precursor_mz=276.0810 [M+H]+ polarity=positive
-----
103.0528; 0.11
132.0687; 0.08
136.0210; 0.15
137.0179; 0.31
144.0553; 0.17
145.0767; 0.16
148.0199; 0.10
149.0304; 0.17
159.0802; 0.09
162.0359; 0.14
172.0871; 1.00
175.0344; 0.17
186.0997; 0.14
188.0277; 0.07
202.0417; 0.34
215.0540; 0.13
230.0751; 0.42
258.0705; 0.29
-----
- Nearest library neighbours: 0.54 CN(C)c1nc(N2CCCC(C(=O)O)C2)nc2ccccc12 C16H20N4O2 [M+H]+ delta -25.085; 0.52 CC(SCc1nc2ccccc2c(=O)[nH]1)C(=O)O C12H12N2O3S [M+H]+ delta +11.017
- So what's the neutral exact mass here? 275.0728
- Formula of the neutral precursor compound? C13H13N3O2S
- What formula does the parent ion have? C13H14N3O2S+
- Translate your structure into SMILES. Cc1sc(C=Cc2cc3n(n2)CCC3)nc1C(=O)O
- Name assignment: 5-methyl-2-(2-{4H,5H,6H-pyrrolo[1,2-b]pyrazol-2-yl}ethenyl)-1,3-thiazole-4-carboxylic acid
- Which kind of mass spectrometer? Bruker timsTOF Pro 2
- Collision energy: 40 eV
- Collision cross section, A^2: 155.8
